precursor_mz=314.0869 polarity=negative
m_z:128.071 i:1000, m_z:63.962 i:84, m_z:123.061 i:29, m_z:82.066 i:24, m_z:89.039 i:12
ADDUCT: [M-H]-
FORMULA: C14H18FNO4S
FRAGMENTS: 128.071 C6H10NO2-; 63.962 O2S-
GROUPS: carboxylic acid; sulfonamide; benzene ring; piperidine; aryl fluoride
NAME: 1-[(2-fluoro-4-methylphenyl)methanesulfonyl]piperidine-2-carboxylic acid
SMILES: C1(C(=O)O)CCCCN1S(=O)(=O)Cc1ccc(C)cc1F
INSTRUMENT: Bruker timsTOF Pro 2
COLLISION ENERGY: 60 eV
CCS: 243.9
